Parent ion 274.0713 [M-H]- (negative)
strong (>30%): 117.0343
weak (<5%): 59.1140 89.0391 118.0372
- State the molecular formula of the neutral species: C14H13NO5
- Parent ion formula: C14H12NO5-
- Enter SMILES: c1c(C(=O)N2CCOCC2C(=O)O)oc2ccccc12
- Molecule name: 4-(1-benzofuran-2-carbonyl)morpholine-3-carboxylic acid
- MS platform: Bruker timsTOF Pro 2
- Which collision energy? 60 eV
- CCS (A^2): 234.2
